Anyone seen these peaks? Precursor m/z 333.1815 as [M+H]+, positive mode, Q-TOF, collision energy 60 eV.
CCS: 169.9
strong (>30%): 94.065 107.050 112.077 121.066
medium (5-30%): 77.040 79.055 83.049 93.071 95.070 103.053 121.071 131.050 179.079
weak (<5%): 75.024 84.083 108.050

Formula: C18H24N2O4
Groups: amide, phenol, benzene ring, pyrrolidine
Smiles: CN(C)C(=O)C1CC2OCCC2N1C(=O)CCc1ccccc1O
